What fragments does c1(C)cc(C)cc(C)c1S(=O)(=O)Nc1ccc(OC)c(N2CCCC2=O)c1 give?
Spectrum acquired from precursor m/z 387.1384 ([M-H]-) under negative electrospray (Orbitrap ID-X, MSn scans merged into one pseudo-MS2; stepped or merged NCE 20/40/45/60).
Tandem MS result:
Product m/z:
59.013; 63.962; 71.013; 79.981; 89.024; 119.086; 161.071; 183.048; 341.109; 372.114; 387.138
Rel. Int.:
5; 57; 2; 4; 3; 100; 3; 56; 7; 13; 30
